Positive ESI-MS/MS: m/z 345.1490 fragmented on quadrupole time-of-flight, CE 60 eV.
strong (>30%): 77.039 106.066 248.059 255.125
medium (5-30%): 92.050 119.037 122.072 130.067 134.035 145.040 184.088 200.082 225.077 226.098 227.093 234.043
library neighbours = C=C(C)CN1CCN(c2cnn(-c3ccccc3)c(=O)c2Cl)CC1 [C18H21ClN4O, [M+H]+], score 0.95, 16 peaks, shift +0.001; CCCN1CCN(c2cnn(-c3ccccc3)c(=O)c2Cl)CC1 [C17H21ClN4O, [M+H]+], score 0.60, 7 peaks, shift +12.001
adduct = [M+Na]+
formula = C16H20F2N4O
fragments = 255.125 C14H15N4O+; 227.093 C12H11N4O+; 200.082 C11H10N3O+; 106.066 C7H8N+; 77.039 C6H5+
smiles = Cc1ccn2cc(C(=O)NC3CCN(CC(F)F)CC3)nc2c1
